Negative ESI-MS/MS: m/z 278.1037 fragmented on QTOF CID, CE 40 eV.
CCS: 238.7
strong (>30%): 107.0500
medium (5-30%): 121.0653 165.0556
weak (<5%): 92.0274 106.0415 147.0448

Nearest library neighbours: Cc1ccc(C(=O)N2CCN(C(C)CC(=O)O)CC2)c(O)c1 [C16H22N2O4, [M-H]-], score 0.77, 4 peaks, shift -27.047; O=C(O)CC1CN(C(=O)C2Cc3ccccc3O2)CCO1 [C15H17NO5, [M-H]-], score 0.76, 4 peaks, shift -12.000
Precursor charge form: [M-H]-
Based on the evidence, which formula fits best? C14H17NO5
What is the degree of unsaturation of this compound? 7
Anyone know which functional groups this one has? carboxylic acid, amide, benzene ring, morpholine
SMILES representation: Cc1cccc(OCC(=O)N2CCOCC2C(=O)O)c1
